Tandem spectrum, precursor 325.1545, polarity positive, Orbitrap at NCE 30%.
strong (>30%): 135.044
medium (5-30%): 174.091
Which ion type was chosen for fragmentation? [M+H]+
Formula: C19H20N2O3
Fragment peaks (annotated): 174.091 C11H12NO+; 135.044 C8H7O2+
Anything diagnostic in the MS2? 135.044 = methylenedioxybenzyl or methoxybenzoyl
Compound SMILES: c1(C(=O)NC2CCN(c3ccc(C)cc3)C2=O)ccccc1OC
